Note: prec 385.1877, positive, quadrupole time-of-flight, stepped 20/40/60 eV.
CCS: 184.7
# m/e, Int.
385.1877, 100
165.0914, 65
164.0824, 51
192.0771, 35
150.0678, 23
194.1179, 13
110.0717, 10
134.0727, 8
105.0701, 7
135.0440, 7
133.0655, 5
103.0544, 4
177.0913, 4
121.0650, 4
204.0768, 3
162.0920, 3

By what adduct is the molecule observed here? [M+H]+. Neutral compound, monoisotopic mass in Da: 384.1798. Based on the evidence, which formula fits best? C20H24N4O4. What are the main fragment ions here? 194.1179 C11H16NO2+, 192.0771 C9H10N3O2+, 165.0914 C10H13O2+, 164.0824 C8H10N3O+, 150.0678 C7H8N3O+, 134.0727 C7H8N3+, 110.0717 C5H8N3+, 105.0701 C8H9+. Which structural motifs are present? amide; lactam; methoxy; benzene ring; pyridine. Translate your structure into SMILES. c1(CCN2CC(C(=O)Nc3ccc(N)nc3)CC2=O)ccc(OC)c(OC)c1.
